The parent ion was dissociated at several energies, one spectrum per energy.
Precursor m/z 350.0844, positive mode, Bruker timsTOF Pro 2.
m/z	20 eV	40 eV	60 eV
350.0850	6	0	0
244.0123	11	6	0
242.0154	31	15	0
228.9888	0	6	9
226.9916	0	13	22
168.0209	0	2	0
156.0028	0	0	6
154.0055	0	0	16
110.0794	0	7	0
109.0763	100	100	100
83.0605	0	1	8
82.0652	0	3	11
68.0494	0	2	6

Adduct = [M+H]+
Fragments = 242.0154 C9H9ClN3OS+, 226.9916 C8H6ClN3OS+, 109.0763 C6H9N2+
Formula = C15H16ClN5OS
Smiles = COc1ccc(Cl)cc1-c1nnc(SCCc2ccnn2C)[nH]1
Name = 3-(5-chloro-2-methoxyphenyl)-5-{[2-(1-methyl-1H-pyrazol-5-yl)ethyl]sulfanyl}-4H-1,2,4-triazole
